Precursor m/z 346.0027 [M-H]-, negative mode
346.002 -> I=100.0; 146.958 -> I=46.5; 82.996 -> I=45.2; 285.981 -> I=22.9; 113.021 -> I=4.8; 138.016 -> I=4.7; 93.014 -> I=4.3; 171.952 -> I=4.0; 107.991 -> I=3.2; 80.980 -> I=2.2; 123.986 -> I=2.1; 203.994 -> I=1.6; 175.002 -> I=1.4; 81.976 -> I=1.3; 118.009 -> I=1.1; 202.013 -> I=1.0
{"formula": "C13H11F2NO4S2", "fragments": "285.981 C11H6F2NO2S2-, 146.958 C4H3O2S2-, 138.016 C7H2F2N-, 113.021 C6H3F2-, 82.996 C4H3S-", "groups": "ester; methoxy; sulfonamide; benzene ring; thiophene; aryl fluoride", "smiles": "COC(=O)C(NS(=O)(=O)c1cccs1)c1cc(F)ccc1F", "instrument": "Bruker timsTOF Pro 2", "collision_energy": "stepped 20/40/60 eV", "ccs": "168.9"}
